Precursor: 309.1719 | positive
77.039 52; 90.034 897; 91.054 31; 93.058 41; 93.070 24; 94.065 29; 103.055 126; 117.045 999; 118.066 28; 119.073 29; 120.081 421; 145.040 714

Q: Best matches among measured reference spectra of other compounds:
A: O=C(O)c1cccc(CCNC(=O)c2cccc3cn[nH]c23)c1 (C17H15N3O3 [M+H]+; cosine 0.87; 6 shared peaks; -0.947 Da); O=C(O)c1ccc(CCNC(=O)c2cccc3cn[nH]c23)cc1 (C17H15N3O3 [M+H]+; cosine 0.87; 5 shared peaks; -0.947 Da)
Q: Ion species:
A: [M+H]+
Q: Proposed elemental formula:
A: C18H20N4O
Q: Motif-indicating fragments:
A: 91.054 = benzyl/tropylium; 77.039 = phenyl
Q: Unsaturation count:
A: 11
Q: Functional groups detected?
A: amide; tertiary amine; benzene ring; pyrazole
Q: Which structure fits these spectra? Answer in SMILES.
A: CN(C)CCc1ccc(NC(=O)c2cccc3cn[nH]c23)cc1
Q: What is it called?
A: N-{4-[2-(dimethylamino)ethyl]phenyl}-1H-indazole-7-carboxamide
Q: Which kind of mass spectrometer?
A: Bruker timsTOF Pro 2
Q: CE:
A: 60 eV
Q: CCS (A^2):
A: 181.7
